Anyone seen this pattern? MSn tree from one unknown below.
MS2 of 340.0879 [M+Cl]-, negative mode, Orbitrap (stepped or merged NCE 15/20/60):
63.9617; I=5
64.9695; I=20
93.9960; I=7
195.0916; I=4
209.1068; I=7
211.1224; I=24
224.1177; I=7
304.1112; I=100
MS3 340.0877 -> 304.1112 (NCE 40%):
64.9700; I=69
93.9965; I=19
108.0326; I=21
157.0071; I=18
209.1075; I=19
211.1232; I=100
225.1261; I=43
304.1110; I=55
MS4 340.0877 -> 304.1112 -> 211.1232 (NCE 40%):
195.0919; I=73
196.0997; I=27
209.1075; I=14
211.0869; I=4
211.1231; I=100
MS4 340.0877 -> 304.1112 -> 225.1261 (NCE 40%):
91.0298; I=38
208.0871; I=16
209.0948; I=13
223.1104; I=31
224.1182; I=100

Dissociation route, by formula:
C15H19ClN3O2S- -(ClH)-> C15H18N3O2S- -(CH3NO2S)-> C14H15N2-
formula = C15H19N3O2S
smiles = CNS(=O)(=O)c1cccnc1Nc1cccc(C(C)C)c1
